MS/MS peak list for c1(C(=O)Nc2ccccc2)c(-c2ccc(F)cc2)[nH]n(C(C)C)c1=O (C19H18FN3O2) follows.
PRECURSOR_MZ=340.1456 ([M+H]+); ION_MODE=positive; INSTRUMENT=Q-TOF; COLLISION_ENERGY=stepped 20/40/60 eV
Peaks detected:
<mz>94.066 95.030 107.030 110.041 134.040 137.051 162.035 205.042 247.089 265.099 340.147</mz>
<intensity>3 6 3 5 14 16 12 100 76 5 2</intensity>
<label>"" "C6H4F+" "" "" "" "" "C9H5FNO+" "C10H6FN2O2+" "C13H12FN2O2+" "" "C19H19FN3O2+"</label>
CCS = 183.5
